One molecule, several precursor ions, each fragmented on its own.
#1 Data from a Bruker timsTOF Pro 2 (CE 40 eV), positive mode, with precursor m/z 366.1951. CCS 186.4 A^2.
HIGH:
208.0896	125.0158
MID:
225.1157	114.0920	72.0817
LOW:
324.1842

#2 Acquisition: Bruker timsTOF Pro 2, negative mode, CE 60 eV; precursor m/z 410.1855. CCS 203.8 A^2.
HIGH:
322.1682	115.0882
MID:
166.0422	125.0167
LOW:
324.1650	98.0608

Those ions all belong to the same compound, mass 365.1878 from 366.1951 as [M+H]+; 365.1873 from 410.1855 as [M+HCOO]-.
- Predicted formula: C19H28ClN3O2
- Major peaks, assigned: from the [M+HCOO]- precursor, 322.1682 C17H25ClN3O-; 166.0422 C9H9ClN-; 125.0167 C7H6Cl-; 115.0882 C5H11N2O-
- Structure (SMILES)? CC(=O)NC(C(=O)NC1CCN(Cc2ccc(Cl)cc2)CC1)C(C)C
- Library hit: N-{1-[(4-chlorophenyl)methyl]piperidin-4-yl}-2-acetamido-3-methylbutanamide
